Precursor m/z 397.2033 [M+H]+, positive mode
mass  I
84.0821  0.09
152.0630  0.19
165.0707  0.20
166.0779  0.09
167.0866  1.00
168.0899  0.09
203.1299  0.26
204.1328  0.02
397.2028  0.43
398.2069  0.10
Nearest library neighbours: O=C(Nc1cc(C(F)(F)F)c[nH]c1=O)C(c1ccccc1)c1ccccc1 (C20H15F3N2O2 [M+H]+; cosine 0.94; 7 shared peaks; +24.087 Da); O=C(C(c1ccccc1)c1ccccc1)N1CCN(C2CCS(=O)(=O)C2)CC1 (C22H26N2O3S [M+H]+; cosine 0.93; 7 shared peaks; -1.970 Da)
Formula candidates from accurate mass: C25H24N4O (+2.6 ppm), C19H26F2N4O3 (-3.2 ppm), C18H31ClF2N2O3 (-7.8 ppm); 80 CHNOPSFCl formulas within 10 ppm
Suggest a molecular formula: C25H24N4O
Write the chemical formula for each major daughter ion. 203.1299 C11H15N4+; 167.0866 C13H11+; 165.0707 C13H9+; 84.0821 C5H10N+
Any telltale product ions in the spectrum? 84.0821 = tetrahydropyridinium (piperidine type)
Which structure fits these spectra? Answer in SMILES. N#Cc1ccc(NC2CCN(C(=O)C(c3ccccc3)c3ccccc3)CC2)nc1
Instrument: Bruker timsTOF Pro 2
CE: 20/40/60 eV combined
CCS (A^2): 204.2
